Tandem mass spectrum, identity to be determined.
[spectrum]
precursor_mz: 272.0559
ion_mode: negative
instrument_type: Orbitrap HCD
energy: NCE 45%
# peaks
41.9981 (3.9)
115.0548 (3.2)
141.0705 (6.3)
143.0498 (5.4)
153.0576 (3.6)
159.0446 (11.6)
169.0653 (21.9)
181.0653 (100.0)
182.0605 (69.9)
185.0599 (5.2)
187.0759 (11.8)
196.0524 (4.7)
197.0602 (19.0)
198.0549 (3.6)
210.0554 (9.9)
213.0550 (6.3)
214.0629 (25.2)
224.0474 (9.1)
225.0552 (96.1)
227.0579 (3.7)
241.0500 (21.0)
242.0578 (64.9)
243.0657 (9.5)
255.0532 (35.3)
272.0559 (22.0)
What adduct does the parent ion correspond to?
[M-H]-
Which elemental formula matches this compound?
C14H11NO5
Sum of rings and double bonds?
10
Class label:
Benzophenones
Predicted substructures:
ketone, phenol, nitro, benzene ring
Structure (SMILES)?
Cc1ccc(C(=O)c2cc(O)c(O)c([N+](=O)[O-])c2)cc1
Proper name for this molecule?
Tolcapone
